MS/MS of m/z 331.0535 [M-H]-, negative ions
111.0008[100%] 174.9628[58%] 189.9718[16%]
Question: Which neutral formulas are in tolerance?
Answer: C21H13ClO2 (+1.1 ppm), C13H17ClN2O4S (+3.1 ppm), C11H19ClFO6P (+4.8 ppm), C14H15F2O5P (-5.2 ppm), C19H12ClF3 (+8.5 ppm); 104 CHNOPSFCl formulas within 10 ppm
Question: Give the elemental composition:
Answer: C13H17ClN2O4S
Question: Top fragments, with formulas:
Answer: 189.9718 C6H5ClNO2S-, 174.9628 C6H4ClO2S-, 111.0008 C6H4Cl-
Question: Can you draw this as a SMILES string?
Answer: CC(C(=O)O)N1CCN(S(=O)(=O)c2ccc(Cl)cc2)CC1
Question: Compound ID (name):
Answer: 2-[4-(4-chlorobenzenesulfonyl)piperazin-1-yl]propanoic acid
Question: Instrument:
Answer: Bruker timsTOF Pro 2
Question: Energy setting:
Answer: 60 eV
Question: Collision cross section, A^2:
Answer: 181.1
